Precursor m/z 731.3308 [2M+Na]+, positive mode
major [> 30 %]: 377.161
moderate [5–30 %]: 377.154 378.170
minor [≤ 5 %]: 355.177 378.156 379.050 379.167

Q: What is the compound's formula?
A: C19H22N4O3
Q: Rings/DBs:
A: 11
Q: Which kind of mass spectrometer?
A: Bruker timsTOF Pro 2
Q: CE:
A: 20 eV
Q: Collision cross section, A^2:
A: 258.3
